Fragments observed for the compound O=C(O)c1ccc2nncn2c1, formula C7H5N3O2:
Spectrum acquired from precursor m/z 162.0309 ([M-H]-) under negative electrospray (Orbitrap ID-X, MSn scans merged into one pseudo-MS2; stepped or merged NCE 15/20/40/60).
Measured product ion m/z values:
m/z:118.0408 | y:999 | annotation:C6H4N3-
m/z:91.0300 | y:334
m/z:50.0033 | y:310
m/z:162.0306 | y:124 | annotation:C7H4N3O2-
m/z:41.0143 | y:86
m/z:40.0190 | y:83
m/z:89.0270 | y:68
m/z:63.0238 | y:61
m/z:64.0190 | y:48
m/z:88.0191 | y:42
m/z:90.0348 | y:22
